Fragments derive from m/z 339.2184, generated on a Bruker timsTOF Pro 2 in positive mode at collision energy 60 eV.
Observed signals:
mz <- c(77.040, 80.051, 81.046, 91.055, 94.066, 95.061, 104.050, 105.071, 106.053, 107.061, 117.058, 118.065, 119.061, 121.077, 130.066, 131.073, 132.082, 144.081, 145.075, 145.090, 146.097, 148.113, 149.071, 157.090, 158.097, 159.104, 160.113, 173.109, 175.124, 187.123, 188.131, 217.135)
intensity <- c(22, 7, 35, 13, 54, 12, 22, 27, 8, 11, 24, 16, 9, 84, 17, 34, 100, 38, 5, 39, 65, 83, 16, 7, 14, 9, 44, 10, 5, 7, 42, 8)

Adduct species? [M+H]+. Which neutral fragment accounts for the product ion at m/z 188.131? C8H11N2O. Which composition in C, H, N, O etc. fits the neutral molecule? C20H26N4O. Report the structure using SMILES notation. Cc1cccc(N2CCN(C(=O)C3CCc4cncn4C3)CC2)c1C.
